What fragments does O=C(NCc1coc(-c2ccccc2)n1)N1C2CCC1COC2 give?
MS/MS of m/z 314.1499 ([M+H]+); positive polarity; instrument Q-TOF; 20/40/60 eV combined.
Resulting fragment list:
TALL (> 30 %): m/z 103.055 114.092 158.061 201.066 314.151
MEDIUM (5–30 %): m/z 67.055 77.039 79.055 86.024 130.066 140.071 211.108
SHORT (≤ 5 %): m/z 96.044 97.065 105.033 157.076
Ion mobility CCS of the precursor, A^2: 175.2
